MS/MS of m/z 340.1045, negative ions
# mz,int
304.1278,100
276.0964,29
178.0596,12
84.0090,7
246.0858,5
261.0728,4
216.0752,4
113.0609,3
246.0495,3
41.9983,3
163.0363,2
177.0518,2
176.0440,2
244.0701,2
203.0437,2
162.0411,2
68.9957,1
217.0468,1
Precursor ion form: [M+Cl]-. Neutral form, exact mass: 305.1351. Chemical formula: C13H18F3N3O2. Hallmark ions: 41.9983 = cyanate. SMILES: COCC1(C(=O)Nc2c(C)c(C(F)(F)F)nn2C)CCC1. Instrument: Orbitrap ID-X, MSn scans merged into one pseudo-MS2. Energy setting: merged NCE 15/20/40/60.
